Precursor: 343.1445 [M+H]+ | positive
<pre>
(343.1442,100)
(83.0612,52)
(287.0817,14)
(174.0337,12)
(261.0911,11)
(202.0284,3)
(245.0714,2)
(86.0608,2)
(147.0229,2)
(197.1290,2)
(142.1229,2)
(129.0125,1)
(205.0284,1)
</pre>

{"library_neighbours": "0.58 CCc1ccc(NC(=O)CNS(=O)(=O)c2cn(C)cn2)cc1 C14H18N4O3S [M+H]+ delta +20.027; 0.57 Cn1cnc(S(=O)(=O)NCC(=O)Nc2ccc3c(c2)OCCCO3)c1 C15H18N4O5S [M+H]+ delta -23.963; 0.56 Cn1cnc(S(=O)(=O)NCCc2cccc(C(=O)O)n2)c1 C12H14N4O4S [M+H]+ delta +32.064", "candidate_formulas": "C12H16F2N8O2 (+2.3 ppm), C14H22N4O4S (+3.1 ppm), C20H23O3P (-3.7 ppm), C15H15FN8O (+5.7 ppm), C11H26N4O4S2 (-6.8 ppm); 64 CHNOPSFCl formulas within 10 ppm", "formula": "C14H22N4O4S", "precursor_ion": "C14H23N4O4S+", "fragments": "287.0817 C10H15N4O4S+, 261.0911 C10H17N2O4S+, 83.0612 C4H7N2+", "smiles": "Cn1cnc(S(=O)(=O)NCC(=O)N2CCOCC2CC2CC2)c1", "instrument": "Bruker timsTOF Pro 2", "collision_energy": "20 eV", "ccs": "179.9"}
